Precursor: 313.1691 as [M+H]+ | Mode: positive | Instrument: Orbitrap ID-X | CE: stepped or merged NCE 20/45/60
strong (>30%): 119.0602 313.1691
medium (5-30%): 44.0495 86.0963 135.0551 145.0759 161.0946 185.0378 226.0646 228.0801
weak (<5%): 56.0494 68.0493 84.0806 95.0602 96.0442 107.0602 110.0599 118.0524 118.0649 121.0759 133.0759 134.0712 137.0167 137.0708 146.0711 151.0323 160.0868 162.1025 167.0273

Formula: C14H24N4O2S
Smiles: CCNS(=O)(=O)c1cccnc1N1CCN(C(C)C)CC1
